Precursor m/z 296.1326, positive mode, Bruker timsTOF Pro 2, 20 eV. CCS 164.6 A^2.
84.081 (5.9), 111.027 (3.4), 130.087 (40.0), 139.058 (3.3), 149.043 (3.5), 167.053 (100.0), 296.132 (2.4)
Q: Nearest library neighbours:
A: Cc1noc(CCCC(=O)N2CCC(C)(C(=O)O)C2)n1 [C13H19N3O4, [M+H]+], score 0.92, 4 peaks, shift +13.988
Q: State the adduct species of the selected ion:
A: [M+H]+
Q: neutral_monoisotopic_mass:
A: 295.1242
Q: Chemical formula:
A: C15H21NO3S
Q: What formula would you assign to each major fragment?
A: 167.053 C9H11OS+; 149.043 C9H9S+; 130.087 C6H12NO2+; 111.027 C6H7S+; 84.081 C5H10N+
Q: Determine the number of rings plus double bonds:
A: 6
Q: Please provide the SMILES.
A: c1(CCCC(=O)N2CCCCC2C(=O)O)ccc(C)s1
